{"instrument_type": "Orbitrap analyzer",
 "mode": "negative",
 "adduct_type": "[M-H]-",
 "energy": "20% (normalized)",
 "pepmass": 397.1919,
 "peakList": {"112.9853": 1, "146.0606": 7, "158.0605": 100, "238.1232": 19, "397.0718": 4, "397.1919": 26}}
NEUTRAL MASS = 398.1994
FORMULA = C26H26N2O2
RDBE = 15
GROUPS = amide, lactam, benzene ring
SMILES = CC(NC(=O)C(Cc1ccccc1)Cc1ccccc1)c1ccc2c(c1)CC(=O)N2
